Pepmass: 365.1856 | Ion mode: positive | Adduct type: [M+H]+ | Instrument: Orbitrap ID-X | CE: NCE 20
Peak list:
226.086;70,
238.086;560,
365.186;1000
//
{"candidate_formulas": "C22H24N2O3 (-1.0 ppm), C10H27F2N6O4P (-4.5 ppm), C12H25ClF4N6 (+4.9 ppm); 30 CHNOPSFCl formulas within 5 ppm", "formula": "C22H24N2O3", "fragments": "238.086 C15H12NO2+; 226.086 C14H12NO2+", "groups": "amide, methoxy, benzene ring", "smiles": "COc1ccc2oc(-c3ccc(CNC(=O)C4CCCCC4)cc3)nc2c1"}
